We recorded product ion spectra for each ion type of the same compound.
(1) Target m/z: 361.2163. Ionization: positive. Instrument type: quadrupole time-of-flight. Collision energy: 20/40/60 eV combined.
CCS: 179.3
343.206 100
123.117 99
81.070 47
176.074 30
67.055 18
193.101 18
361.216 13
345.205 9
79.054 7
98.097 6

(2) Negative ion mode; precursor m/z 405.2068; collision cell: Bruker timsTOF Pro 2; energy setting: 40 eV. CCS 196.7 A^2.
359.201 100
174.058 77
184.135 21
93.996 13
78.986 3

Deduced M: 360.2090 from 361.2163 as [M+H]+; 360.2086 from 405.2068 as [M+HCOO]-.
{"formula": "C17H32N2O4S", "fragments": "from the [M+H]+ precursor, 343.206 C17H31N2O3S+, 176.074 C7H14NO2S+, 123.117 C9H15+, 81.070 C6H9+, 67.055 C5H7+", "smiles": "CC(C)(C(=O)NCC1CCN(S(C)(=O)=O)CC1)C1CCC(O)CC1"}
